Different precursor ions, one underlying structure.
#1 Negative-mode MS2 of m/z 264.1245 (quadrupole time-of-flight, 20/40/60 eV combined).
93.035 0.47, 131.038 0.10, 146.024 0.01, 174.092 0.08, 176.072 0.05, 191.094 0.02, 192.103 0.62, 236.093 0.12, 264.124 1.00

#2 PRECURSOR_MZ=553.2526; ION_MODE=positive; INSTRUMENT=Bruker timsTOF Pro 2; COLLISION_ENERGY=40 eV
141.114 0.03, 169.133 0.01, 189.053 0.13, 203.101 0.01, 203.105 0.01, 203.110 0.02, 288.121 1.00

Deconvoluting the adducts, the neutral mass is 265.1318 from 264.1245 as [M-H]-; 265.1317 from 553.2526 as [2M+Na]+.
Question: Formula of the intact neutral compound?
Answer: C14H19NO4
Question: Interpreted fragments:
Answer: from the [2M+Na]+ precursor, 288.121 C14H19NNaO4+
Question: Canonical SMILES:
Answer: CC(C)C(NC(=O)c1ccccc1OCC)C(=O)O
